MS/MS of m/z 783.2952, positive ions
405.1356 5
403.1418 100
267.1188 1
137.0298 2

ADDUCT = [2M+Na]+
FORMULA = C17H24N4O4S
INSTRUMENT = Bruker timsTOF Pro 2
COLLISION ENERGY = 60 eV
CCS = 272.0
